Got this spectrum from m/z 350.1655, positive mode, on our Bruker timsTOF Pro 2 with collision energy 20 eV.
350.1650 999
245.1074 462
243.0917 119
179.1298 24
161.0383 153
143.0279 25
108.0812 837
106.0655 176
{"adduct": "[M+H]+", "neutral_mass": "349.1572", "formula": "C16H23N5O2S", "smiles": "Cc1ncccc1CN1CCN(S(=O)(=O)c2cn(C)c(C)n2)CC1"}
